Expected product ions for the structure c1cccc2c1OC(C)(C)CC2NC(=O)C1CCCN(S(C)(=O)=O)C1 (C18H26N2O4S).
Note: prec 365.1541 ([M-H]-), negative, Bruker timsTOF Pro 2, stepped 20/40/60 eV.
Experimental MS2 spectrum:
365.154 100
120.046 75
287.177 36
231.115 32
118.030 22
309.092 21
93.035 12
258.150 7
159.081 6
127.088 5
205.065 3
CCS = 188.3
